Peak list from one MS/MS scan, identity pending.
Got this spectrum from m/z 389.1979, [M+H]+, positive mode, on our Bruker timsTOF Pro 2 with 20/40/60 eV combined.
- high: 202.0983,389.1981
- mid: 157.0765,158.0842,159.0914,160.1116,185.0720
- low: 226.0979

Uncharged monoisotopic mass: 388.1899. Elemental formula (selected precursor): C23H25N4O2+. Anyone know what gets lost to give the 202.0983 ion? C12H13NO. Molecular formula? C23H24N4O2. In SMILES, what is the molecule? c1cc(N2CCCC(NC(=O)c3ccc4nc5n(c4c3)CCC5)C2=O)ccc1C.
